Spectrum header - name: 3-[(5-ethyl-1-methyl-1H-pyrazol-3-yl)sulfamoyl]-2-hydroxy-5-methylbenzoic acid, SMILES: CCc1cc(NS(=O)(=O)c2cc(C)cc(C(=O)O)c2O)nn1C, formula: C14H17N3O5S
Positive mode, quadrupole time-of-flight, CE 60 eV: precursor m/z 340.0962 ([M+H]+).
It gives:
77.039/2% = C6H5+
98.072/2% = C4H8N3+
110.072/100% = C5H8N3+
124.087/7% = C6H10N3+
125.095/43%
Collision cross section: 177.9
